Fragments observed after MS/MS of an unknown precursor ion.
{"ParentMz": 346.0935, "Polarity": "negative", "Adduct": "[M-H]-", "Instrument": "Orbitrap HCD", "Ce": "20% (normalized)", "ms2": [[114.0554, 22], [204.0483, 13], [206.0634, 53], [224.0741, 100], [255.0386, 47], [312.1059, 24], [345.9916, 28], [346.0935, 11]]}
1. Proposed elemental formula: C18H21NO2S2
2. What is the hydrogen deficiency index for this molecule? 9
3. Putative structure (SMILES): C1CCC(O)(CNC(=O)CSCc2ccccc2)c2ccsc21
